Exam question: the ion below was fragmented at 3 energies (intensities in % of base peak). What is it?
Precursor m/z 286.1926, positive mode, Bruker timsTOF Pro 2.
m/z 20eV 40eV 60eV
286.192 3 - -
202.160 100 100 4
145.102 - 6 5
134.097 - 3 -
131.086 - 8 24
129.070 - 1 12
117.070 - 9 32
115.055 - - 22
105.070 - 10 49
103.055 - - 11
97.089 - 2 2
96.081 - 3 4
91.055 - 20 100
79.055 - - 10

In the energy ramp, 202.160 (C14H20N+) starts as the base peak and 91.055 (C7H7+) ends as it.
1. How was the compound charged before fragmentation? [M+H]+
2. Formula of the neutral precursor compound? C17H23N3O
3. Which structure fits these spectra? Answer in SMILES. Cc1noc(CN2CCCC(C)(c3ccccc3)CC2)n1
